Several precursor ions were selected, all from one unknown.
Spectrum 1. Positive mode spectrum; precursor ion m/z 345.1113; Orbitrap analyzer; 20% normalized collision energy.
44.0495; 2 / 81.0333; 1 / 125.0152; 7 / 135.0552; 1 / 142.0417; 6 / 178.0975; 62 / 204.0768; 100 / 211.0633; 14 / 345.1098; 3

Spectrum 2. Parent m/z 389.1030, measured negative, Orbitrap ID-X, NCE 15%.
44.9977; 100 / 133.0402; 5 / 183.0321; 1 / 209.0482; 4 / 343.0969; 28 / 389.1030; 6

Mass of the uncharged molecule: 344.1040 from 345.1113 as [M+H]+, 344.1048 from 389.1030 as [M+HCOO]-.
Based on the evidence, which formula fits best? C17H17ClN4O2
Formula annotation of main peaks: from the [M+H]+ precursor, 211.0633 C10H12ClN2O+, 204.0768 C10H10N3O2+, 178.0975 C9H12N3O+, 142.0417 C7H9ClN+, 125.0152 C7H6Cl+
Structure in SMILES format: C(Cn1cc(-c2ccoc2)cn1)NC(=O)NCc1ccc(Cl)cc1
